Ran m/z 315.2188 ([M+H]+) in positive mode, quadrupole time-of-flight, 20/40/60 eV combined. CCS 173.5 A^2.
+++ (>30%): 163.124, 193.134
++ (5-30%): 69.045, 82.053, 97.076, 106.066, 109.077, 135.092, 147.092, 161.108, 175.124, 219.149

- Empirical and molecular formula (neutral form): C18H26N4O
- Product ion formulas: 193.134 C11H17N2O+; 163.124 C10H15N2+; 97.076 C5H9N2+
- Molecular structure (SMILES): CCn1ccnc1C(NCc1cnccc1C)C1CCOCC1
